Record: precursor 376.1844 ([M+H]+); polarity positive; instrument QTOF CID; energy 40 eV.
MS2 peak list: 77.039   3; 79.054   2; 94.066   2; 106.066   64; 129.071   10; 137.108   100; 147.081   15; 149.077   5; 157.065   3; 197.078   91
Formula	C20H23F2N3O2
Smiles	C1Cc2cc(OC(F)F)ccc2C(NC(=O)N(C)Cc2ccc(C)cn2)C1
